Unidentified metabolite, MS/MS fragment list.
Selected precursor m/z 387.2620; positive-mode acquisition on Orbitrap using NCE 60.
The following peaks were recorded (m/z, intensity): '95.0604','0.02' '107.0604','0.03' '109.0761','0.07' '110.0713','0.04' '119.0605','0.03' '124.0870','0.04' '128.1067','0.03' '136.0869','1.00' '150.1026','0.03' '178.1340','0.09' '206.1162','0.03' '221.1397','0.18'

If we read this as [M+H]+, the neutral should be 387.2620 - 1.0073 = 386.2547 Da.
Against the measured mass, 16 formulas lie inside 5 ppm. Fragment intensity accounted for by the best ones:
C19H30N8O +1.2 ppm, 100%
C16H31FN8O2 -1.8 ppm, 100%
C17H35N6O2P -3.1 ppm, 100%
Parsimony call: C19H30N8O (+1.2 ppm, RDBE 9) beats C16H31FN8O2, which covers the fragments equally but needs more heteroatom kinds.
Observed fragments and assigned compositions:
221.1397 C11H17N4O+, loss of C8H14N4
206.1162 C10H14N4O+, loss of C9H17N4
178.1340 C10H16N3+, loss of C9H15N5O
150.1026 C8H12N3+, loss of C11H19N5O
136.0869 C7H10N3+, loss of C12H21N5O
124.0870 C6H10N3+, loss of C13H21N5O
119.0605 C7H7N2+, loss of C12H24N6O
110.0713 C5H8N3+, loss of C14H23N5O
109.0761 C6H9N2+, loss of C13H22N6O
Proposed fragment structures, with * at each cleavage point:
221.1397 *C(=O)NC1CCCN(c2cc(C)nn2C)C1
178.1340 *C1CCCN(c2cc(C)nn2C)C1
136.0869 *Cc1cnc(N(C)C)nc1
124.0870 *c1cnc(N(C)C)nc1
Hence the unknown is Cc1cc(N2CCCC(NC(=O)N(C)Cc3cnc(N(C)C)nc3)C2)n(C)n1, corresponding to C19H30N8O.
